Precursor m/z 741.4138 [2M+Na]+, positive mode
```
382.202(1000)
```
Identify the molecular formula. C19H26FN5O
Write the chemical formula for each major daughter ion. 382.202 C19H26FN5NaO+
MS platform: Bruker timsTOF Pro 2
CE: 20 eV
CCS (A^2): 275.3
